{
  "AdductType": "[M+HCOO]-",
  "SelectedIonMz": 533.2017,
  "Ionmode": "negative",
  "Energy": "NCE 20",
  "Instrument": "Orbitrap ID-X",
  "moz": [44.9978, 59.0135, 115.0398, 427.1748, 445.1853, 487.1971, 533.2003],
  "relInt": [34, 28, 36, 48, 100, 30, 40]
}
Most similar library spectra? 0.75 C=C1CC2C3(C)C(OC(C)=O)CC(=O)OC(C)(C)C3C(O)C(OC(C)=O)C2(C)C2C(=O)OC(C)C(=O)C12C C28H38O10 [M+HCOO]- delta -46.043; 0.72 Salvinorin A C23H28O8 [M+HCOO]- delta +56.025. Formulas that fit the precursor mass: C15H34ClFN10OS2 (+0.8 ppm), C26H32O9 (-2.3 ppm), C17H35Cl2FN8OS (+4.0 ppm), C17H29ClN10O5 (+4.9 ppm); 138 CHNOPSFCl formulas within 5 ppm. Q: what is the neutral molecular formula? C26H32O9. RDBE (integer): 11. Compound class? Triterpenoids. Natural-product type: Terpenoids; Triterpenoids. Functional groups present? lactone; ketone; alcohol; furan; epoxide. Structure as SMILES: CC1(C)OC(=O)CC(O)C2(C)C1CC(=O)C1(C)C2C(O)CC2(C)C(c3ccoc3)OC(=O)C3OC321.
